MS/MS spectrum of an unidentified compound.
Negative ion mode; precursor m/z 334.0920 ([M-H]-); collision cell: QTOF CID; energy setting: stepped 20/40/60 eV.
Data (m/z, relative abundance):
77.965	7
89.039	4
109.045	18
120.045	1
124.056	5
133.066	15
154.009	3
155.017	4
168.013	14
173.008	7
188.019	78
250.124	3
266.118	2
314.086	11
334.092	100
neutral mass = 335.0991
formula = C17H18FNO3S
groups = sulfonamide, benzene ring, aryl fluoride
smiles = c12ccccc1C(CNS(=O)(=O)c1ccc(C)cc1F)CCO2
name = N-[(3,4-dihydro-2H-1-benzopyran-4-yl)methyl]-2-fluoro-4-methylbenzene-1-sulfonamide
